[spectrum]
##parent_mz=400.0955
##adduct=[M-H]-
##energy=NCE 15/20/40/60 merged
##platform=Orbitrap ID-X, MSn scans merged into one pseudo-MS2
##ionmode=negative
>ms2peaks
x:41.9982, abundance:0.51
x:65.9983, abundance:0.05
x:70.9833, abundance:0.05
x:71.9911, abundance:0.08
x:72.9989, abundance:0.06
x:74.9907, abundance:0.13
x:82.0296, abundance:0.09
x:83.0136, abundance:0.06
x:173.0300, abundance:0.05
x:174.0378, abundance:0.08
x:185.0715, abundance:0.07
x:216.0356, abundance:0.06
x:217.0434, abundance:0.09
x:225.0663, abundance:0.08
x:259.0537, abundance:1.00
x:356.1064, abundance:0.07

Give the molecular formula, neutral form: C19H19N3O5S. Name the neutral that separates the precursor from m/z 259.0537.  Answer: C6H7NO3. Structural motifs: carboxylic acid, amide, lactam, thioether, benzene ring. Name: oxacillin. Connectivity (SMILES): Cc1onc(-c2ccccc2)c1C(=O)NC1C(=O)N2C1SC(C)(C)C2C(=O)O.
